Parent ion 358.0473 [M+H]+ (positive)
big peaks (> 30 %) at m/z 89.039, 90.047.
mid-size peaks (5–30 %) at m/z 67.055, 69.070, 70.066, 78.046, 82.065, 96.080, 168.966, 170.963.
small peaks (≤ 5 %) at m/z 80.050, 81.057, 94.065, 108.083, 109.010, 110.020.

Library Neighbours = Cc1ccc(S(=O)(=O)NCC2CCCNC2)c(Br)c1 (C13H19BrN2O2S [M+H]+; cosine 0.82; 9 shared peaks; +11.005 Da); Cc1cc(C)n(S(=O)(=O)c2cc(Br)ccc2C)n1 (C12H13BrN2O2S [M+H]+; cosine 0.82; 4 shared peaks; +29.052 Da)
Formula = C15H20BrNO2S
Rdbe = 6
Smiles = Cc1ccc(S(=O)(=O)N(C2CC2)C(C)C2CC2)c(Br)c1
Instrument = Bruker timsTOF Pro 2
Collision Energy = 60 eV
Ccs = 162.6
